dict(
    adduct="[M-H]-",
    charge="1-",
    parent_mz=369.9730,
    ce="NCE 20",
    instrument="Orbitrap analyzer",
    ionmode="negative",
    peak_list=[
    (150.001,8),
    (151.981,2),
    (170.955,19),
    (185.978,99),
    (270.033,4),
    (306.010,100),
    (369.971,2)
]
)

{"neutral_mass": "370.9801", "candidate_formulas": "C13H10ClN3O4S2 (+0.4 ppm), C10H14Cl2F3NO2S2 (+2.1 ppm), C13H8Cl2FN5OS (-2.1 ppm), C11H6F4NO7P (-4.1 ppm); 68 CHNOPSFCl formulas within 5 ppm", "formula": "C13H10ClN3O4S2", "neutral_losses": "O2S (sulfur dioxide) to 306.010", "name": "Lornoxicam", "smiles": "c1c(Cl)sc2c1S(=O)(=O)N(C)C(C(=O)Nc1ccccn1)=C2O"}
